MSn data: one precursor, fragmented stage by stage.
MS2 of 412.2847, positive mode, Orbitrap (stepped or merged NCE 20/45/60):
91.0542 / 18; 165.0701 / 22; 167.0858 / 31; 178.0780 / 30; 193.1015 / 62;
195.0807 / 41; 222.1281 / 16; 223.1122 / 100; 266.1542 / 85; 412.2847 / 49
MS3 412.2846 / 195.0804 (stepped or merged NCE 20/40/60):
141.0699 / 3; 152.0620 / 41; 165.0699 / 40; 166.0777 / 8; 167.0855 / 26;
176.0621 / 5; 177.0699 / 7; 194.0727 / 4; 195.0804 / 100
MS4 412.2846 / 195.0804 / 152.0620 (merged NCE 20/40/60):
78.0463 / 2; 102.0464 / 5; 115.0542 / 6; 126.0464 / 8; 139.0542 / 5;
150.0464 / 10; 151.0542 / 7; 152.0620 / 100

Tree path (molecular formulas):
C26H38NO3+, minus C12H27NO2 gives C14H11O+, minus C2H3O gives C12H8+
Q: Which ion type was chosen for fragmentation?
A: [M+H]+
Q: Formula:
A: C26H37NO3
Q: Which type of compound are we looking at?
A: Diphenylmethanes
Q: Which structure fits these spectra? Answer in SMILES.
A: CC(C)C(=O)Oc1ccc(CO)cc1C(CCN(C(C)C)C(C)C)c1ccccc1
Q: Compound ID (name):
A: Fesoterodine
